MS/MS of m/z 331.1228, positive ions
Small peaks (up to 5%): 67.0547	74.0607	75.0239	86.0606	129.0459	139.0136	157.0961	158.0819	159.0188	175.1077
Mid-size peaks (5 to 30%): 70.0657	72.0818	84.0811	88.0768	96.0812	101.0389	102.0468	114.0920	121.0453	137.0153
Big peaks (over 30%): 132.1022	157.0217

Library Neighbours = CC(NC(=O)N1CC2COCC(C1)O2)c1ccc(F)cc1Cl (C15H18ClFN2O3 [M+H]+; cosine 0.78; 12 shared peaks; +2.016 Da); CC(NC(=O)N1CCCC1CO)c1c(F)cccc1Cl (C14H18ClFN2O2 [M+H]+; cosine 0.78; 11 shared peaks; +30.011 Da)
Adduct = [M+H]+
Formula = C15H20ClFN2O3
Precursor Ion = C15H21ClFN2O3+
Smiles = CC1CN(C(=O)NC(C)c2c(F)cccc2Cl)CC(CO)O1
Instrument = Bruker timsTOF Pro 2
Collision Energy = 40 eV
Ccs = 246.3
